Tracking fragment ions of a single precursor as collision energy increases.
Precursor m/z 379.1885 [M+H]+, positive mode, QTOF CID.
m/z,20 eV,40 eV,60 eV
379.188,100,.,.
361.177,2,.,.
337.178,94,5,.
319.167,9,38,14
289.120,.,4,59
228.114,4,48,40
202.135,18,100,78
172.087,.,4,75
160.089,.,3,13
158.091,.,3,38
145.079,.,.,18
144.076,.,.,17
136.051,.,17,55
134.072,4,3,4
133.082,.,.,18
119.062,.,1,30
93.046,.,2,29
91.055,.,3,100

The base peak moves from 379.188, C20H23N6O2+, at the lowest energy to 91.055, C7H7+, at the highest.
Q: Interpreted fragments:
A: 337.178 C18H21N6O+, 319.167 C18H19N6+, 289.120 C16H13N6+, 228.114 C13H14N3O+, 202.135 C12H16N3+, 160.089 C9H10N3+, 136.051 C6H6N3O+, 119.062 C7H7N2+
Q: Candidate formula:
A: C20H22N6O2
Q: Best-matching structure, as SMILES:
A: CC(=O)Nc1cccnc1NC(=O)c1nc(C)n(-c2ccccc2C(C)C)n1
Q: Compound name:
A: N-(3-acetamidopyridin-2-yl)-5-methyl-1-[2-(propan-2-yl)phenyl]-1H-1,2,4-triazole-3-carboxamide
